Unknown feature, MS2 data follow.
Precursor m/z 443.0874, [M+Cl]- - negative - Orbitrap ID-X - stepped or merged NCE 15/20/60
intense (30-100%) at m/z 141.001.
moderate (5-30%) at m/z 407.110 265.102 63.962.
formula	C19H24N2O4S2
groups	aniline nitrogen, sulfonamide, benzene ring
smiles	CC(C)CS(=O)(=O)Nc1ccc2c(c1)CCCN2S(=O)(=O)c1ccccc1
